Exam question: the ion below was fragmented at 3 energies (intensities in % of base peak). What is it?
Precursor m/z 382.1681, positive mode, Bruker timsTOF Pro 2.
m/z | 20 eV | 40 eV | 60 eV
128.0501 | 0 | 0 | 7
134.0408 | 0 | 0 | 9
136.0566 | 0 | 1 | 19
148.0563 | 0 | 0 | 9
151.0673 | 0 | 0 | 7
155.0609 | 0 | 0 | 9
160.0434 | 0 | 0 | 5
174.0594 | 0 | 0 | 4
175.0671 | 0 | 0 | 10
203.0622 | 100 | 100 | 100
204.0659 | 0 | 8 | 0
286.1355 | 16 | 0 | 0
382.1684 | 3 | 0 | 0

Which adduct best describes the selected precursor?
[M+H]+
So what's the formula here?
C20H20FN5O2
Compound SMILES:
Cc1c(C(=O)N2CCC(Oc3cnccn3)CC2)cnn1-c1ccccc1F
Name:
2-({1-[1-(2-fluorophenyl)-5-methyl-1H-pyrazole-4-carbonyl]piperidin-4-yl}oxy)pyrazine
